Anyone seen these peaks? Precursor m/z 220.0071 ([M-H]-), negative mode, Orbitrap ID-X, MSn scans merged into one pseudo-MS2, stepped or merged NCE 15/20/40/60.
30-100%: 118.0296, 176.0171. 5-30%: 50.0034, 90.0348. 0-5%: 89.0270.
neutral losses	CO2 (carbon dioxide) to 176.0171
formula	C10H7NO3S
smiles	O=C(O)c1csc(-c2ccc(O)cc2)n1
name	2-(4-hydroxyphenyl)-1,3-thiazole-4-carboxylic acid
